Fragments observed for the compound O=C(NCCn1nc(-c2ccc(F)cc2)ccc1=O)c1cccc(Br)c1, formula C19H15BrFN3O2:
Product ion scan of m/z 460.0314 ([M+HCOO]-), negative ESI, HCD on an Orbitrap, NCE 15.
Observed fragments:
44.9981=100
189.0471=84 (C10H6FN2O-)
197.9563=10 (C7H5BrNO-)
414.0258=98 (C19H14BrFN3O2-)
